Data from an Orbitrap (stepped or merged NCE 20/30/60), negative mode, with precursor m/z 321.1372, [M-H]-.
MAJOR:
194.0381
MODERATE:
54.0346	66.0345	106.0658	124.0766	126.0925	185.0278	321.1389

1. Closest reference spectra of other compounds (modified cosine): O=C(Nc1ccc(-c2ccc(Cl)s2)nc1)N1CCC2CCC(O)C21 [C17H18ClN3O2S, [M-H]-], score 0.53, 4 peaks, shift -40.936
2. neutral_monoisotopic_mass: 322.1448
3. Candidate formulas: C17H23ClN2O2 (-1.0 ppm), C14H26O6S (-1.7 ppm), C12H23ClF4N2O (+3.0 ppm), C10H23ClN8S (-3.2 ppm), C13H24FN2O4P (-4.0 ppm); 19 CHNOPSFCl formulas within 5 ppm
4. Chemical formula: C17H23ClN2O2
5. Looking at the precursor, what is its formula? C17H22ClN2O2-
6. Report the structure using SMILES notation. CCC(NC(=O)N1C2CCC1C(CO)C2)c1ccc(Cl)cc1
7. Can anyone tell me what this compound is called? N-[1-(4-chlorophenyl)propyl]-2-(hydroxymethyl)-7-azabicyclo[2.2.1]heptane-7-carboxamide
